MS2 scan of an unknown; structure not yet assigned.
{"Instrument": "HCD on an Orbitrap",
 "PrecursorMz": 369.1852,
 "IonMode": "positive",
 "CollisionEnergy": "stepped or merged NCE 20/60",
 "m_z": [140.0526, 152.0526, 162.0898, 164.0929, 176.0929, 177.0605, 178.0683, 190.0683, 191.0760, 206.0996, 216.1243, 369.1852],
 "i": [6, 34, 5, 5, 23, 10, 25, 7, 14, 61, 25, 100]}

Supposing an [M+H]+ ion, M works out to 369.1852 - 1.0073 = 368.1779 Da.
The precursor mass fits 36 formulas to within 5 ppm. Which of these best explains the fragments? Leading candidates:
C11H25F5N6S -0.6 ppm, 28%
C19H24N6S -1.1 ppm, 100%
C16H22F2N6O2 +1.9 ppm, 27%
C18H28N2O4S +2.6 ppm, 73%
C16H25FN6OS -4.2 ppm, 100%
Rather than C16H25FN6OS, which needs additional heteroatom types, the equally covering C19H24N6S is selected (-1.1 ppm, RDBE 11).
Fragment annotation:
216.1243 C11H14N5+, loss of C8H11NS
206.0996 C12H16NS+, loss of C7H9N5
191.0760 C11H13NS+, loss of C8H12N5
190.0683 C11H12NS+, loss of C8H13N5
178.0683 C10H12NS+, loss of C9H13N5
177.0605 C10H11NS+, loss of C9H14N5
176.0929 C8H10N5+, loss of C11H15NS
152.0526 C8H10NS+, loss of C11H15N5
140.0526 C7H10NS+, loss of C12H15N5
Cleaved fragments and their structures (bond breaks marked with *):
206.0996 *CCCC(C*)c1nc2c(s1)CCCC2
152.0526 *C(*)c1nc2c(s1)CCCC2
140.0526 *c1nc2c(s1)CCCC2
Identified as CCc1cc(N2CCCC(c3nc4c(s3)CCCC4)C2)n2ncnc2n1 (molecular formula C19H24N6S).
